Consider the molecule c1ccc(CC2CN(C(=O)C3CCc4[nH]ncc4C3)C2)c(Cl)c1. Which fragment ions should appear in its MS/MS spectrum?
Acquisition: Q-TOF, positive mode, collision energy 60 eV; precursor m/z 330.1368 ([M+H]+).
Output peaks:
121.0767 100 C7H9N2+
125.0160 69 C7H6Cl+
94.0658 54 C6H8N+
77.0396 25 C6H5+
129.0705 22 C10H9+
130.0782 21 C10H10+
81.0457 18 C4H5N2+
128.0626 15 C10H8+
80.0506 13 C5H6N+
104.0508 12 C7H6N+
115.0550 11 C9H7+
119.0612 8 C7H7N2+
106.0532 8 C6H6N2+
93.0576 7 C6H7N+
81.0582 7 C5H7N+
89.0391 6 C7H5+
CCS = 177.5
